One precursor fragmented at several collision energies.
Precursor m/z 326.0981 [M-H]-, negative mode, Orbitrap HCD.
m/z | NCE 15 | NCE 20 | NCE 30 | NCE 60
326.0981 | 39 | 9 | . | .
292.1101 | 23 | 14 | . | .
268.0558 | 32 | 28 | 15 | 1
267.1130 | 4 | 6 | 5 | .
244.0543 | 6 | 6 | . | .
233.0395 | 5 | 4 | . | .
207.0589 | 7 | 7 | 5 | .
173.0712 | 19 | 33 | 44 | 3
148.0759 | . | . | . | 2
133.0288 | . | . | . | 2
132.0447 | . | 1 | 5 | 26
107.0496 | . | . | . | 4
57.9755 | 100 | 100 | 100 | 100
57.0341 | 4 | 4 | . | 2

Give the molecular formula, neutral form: C17H17N3O2S
Compound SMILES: CC1=C(C(=O)Nc2ccccc2)C(c2ccc(C)o2)NC(=S)N1
